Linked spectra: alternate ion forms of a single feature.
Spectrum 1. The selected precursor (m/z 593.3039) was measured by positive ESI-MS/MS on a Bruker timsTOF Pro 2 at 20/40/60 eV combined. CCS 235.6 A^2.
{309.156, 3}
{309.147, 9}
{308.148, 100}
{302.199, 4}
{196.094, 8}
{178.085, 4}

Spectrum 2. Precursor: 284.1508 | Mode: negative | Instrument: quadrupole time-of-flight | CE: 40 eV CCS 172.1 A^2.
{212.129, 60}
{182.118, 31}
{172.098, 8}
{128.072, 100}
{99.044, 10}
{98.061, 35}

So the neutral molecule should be 285.1573 from 593.3039 as [2M+Na]+, 285.1581 from 284.1508 as [M-H]-.
Neutral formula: C14H23NO5. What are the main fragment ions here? from the [M-H]- precursor, 212.129 C11H18NO3-; 182.118 C10H16NO2-; 128.072 C6H10NO2-; 99.044 C5H7O2-; 98.061 C5H8NO-. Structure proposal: O=C(O)CCN(CC1CCCO1)C(=O)C1CCCOC1.
